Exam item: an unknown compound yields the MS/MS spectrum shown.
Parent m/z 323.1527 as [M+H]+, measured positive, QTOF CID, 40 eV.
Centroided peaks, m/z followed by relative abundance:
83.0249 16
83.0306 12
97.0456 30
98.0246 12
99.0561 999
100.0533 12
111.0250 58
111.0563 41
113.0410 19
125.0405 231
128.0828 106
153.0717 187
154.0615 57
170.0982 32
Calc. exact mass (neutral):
322.1441
Precursor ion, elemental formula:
C15H20FN4O3+
Major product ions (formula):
170.0982 C9H13FNO+, 154.0615 C6H8N3O2+, 153.0717 C9H10FO+, 128.0828 C5H10N3O+, 125.0405 C7H6FO+, 111.0250 C6H4FO+, 99.0561 C4H7N2O+
Formula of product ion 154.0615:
C6H8N3O2+
m/z 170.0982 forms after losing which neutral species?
C6H7N3O2
So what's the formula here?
C15H19FN4O3
Calc. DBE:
8
Substructures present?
urea, benzene ring, aryl fluoride
Canonical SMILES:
Cc1noc(CCNC(=O)NC(C)COc2ccccc2F)n1
